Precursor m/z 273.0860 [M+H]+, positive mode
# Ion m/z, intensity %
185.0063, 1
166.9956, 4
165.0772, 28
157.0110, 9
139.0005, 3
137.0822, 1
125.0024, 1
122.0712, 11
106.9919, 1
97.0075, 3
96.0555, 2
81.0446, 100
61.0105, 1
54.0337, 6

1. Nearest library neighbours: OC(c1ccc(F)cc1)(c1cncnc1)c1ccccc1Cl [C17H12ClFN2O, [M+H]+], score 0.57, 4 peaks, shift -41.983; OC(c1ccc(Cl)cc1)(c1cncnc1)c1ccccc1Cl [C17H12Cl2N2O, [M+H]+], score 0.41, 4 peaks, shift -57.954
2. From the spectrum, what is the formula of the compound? C9H13ClN6O2
3. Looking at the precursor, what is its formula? C9H14ClN6O2+
4. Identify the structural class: Pyrimidines and pyrimidine derivatives
5. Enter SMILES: Cc1ncc(CNC(=O)N(CCCl)N=O)c(N)n1
6. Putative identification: Nimustine
7. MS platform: Orbitrap ID-X
8. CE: 60% (normalized)
